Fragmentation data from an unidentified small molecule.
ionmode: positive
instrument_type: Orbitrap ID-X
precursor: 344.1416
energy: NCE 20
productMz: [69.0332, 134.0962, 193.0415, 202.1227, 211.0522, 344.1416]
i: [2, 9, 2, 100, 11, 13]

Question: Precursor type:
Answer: [M+H]+
Question: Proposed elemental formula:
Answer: C20H22ClNO2
Question: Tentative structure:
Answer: Cc1cc(Cl)ccc1OCCCC(=O)N1CCCc2ccccc21
